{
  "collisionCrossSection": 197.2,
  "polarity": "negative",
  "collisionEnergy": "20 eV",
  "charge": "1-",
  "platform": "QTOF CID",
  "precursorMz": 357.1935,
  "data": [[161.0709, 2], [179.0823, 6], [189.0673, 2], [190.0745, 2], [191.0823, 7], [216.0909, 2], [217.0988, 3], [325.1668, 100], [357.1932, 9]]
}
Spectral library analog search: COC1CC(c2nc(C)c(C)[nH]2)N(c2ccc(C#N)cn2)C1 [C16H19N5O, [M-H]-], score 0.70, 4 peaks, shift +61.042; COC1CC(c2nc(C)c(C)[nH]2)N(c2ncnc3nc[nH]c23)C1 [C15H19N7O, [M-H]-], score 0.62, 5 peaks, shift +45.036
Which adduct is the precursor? [M-H]-
Candidate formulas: C19H26N4O3 (+0.8 ppm), C12H26N10OS (-1.1 ppm), C17H25F3N4O (+7.6 ppm), C14H24F2N8O (-9.3 ppm); 45 CHNOPSFCl formulas within 10 ppm
From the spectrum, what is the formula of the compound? C19H26N4O3
Note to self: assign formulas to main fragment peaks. 325.1668 C18H21N4O2-, 191.0823 C10H11N2O2-, 179.0823 C9H11N2O2-
Note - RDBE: 9
Please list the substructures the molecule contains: amide; methoxy; pyridine; pyrrolidine; imidazole
Structure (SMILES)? COC1CC(c2nc(C)c(C)[nH]2)N(C(=O)c2cc(O)nc(C(C)C)c2)C1
Any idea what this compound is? 4-[(2S,4R)-2-(4,5-dimethyl-1H-imidazol-2-yl)-4-methoxypyrrolidine-1-carbonyl]-6-(propan-2-yl)pyridin-2-ol
